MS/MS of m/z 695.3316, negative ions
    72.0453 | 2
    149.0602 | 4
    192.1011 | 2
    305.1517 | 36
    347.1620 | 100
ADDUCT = [2M-H]-
NEUTRAL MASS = 348.1685
FORMULA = C18H24N2O5
PRECURSOR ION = C36H47N4O10-
NAME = 2-(N-{[4-(2-ethylbenzoyl)morpholin-2-yl]methyl}acetamido)acetic acid
SMILES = CCc1ccccc1C(=O)N1CCOC(CN(CC(=O)O)C(C)=O)C1
INSTRUMENT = Bruker timsTOF Pro 2
COLLISION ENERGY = 40 eV
CCS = 256.4
